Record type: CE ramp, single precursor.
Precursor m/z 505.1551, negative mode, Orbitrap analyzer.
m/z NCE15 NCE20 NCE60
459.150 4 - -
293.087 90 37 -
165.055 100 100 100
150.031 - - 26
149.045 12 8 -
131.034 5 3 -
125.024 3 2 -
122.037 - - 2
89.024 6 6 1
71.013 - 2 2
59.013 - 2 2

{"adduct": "[M+HCOO]-", "fragments": "293.087 C11H17O9-; 165.055 C9H9O3-; 150.031 C8H6O3-; 149.045 C5H9O5-", "formula": "C20H28O12", "name": "Paeonolide", "smiles": "COc1ccc(C(C)=O)c(OC2OC(COC3OCC(O)C(O)C3O)C(O)C(O)C2O)c1"}
